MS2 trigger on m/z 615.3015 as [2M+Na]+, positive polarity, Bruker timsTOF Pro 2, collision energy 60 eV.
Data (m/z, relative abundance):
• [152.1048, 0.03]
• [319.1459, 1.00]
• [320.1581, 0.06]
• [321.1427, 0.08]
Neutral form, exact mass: 296.1558
Anyone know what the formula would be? C15H24N2O2S
Rings/DBs: 5
Annotated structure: CCC(NC(=O)N1CCC(C)C(OC)C1)c1cccs1
